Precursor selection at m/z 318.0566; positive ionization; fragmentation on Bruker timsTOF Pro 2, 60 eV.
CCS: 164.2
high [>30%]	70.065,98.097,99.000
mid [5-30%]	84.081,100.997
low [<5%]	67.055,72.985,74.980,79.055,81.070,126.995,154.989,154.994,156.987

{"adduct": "[M+H]+", "formula": "C13H16ClNO4S", "smiles": "O=C(O)c1ccc(Cl)c(S(=O)(=O)N2CCCCCC2)c1"}
